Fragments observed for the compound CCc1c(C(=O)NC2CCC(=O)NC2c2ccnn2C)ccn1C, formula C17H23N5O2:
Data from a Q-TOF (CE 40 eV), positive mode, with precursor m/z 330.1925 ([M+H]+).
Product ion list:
-----
93.0577[5] <C6H7N+>
98.0841[6] <C5H10N2+>
108.0809[8] <C7H10N+>
121.0524[5]
136.0762[100] <C8H10NO+>
178.0979[3] <C9H12N3O+>
-----
Collision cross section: 183.1
